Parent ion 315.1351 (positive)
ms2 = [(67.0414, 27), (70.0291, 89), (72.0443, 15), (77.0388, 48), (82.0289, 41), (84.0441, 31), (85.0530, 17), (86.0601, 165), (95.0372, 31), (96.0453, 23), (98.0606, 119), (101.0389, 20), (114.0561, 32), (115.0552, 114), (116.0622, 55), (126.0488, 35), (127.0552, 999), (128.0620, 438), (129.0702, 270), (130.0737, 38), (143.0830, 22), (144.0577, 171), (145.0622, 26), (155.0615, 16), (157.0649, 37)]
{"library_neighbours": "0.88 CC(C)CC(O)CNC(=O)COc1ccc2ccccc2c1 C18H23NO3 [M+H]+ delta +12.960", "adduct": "[M+H]+", "candidate_formulas": "C18H14N6 (-0.5 ppm), C16H23ClO4 (-2.1 ppm), C9H20ClFN6O3 (+2.8 ppm), C17H18N2O4 (+3.7 ppm); 48 CHNOPSFCl formulas within 10 ppm", "formula": "C17H18N2O4", "fragments": "144.0577 C10H8O+, 129.0702 C10H9+, 127.0552 C10H7+, 98.0606 C5H8NO+, 86.0601 C4H8NO+", "smiles": "NC(=O)C1CN(C(=O)COc2ccc3ccccc3c2)CCO1", "instrument": "Bruker timsTOF Pro 2", "collision_energy": "60 eV", "ccs": "175.8"}
